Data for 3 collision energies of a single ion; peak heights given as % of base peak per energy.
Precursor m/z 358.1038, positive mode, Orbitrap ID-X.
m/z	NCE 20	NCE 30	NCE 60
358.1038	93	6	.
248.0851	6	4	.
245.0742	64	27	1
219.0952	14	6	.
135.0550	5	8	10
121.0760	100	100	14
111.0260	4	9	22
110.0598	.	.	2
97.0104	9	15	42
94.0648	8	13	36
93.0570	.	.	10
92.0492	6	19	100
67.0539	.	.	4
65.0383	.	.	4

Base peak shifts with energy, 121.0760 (C7H9N2+) first, then 92.0492 (C6H6N+) at the top of the ramp.
{"adduct": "[M+H]+", "formula": "C18H19N3OS2", "smiles": "C(CN(Cc1cccnc1)C(=O)NCc1cccs1)c1cccs1"}
